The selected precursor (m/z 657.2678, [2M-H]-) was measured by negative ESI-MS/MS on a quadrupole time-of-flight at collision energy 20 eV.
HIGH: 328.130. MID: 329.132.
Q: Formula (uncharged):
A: C17H19N3O4
